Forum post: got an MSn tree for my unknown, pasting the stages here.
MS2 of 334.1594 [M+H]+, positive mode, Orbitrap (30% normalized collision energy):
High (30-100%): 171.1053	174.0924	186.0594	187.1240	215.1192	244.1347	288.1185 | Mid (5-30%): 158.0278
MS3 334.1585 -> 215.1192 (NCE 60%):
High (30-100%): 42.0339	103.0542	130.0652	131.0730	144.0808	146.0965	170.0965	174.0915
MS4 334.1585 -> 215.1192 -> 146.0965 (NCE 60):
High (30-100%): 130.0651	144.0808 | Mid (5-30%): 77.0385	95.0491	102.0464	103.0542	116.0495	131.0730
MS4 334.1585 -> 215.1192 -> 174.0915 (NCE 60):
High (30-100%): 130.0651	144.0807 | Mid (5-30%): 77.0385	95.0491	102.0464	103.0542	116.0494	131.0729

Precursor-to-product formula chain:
C17H24N3O2S+ -(C4H9NOS)-> C13H15N2O+ -(C2H3N)-> C11H12NO+
FORMULA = C17H23N3O2S
SMILES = CCOC(=O)C1=C(C)NC(SC)=NC1c1ccc(N(C)C)cc1
